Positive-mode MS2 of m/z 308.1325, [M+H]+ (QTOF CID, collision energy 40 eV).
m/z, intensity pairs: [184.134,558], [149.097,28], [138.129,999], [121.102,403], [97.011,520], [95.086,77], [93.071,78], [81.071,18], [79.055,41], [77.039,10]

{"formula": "C16H21NO3S", "groups": "carboxylic acid; amide; piperidine; thiophene", "smiles": "O=C(O)C1CCC2CCCCC2N1C(=O)Cc1ccsc1"}
